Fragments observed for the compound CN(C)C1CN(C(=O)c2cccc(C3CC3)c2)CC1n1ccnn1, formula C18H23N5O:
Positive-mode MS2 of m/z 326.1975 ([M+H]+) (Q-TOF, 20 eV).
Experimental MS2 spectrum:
Large (above 30% of base peak): 145.0652 [C10H9O+] 326.1975 [C18H24N5O+] | Medium (5-30%): 257.1649 [C16H21N2O+] 283.1680 | Small (below 5%): 87.0915 [C4H11N2+] 212.1069 [C14H14NO+] 214.1229 [C14H16NO+] 298.1917
CCS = 182.9
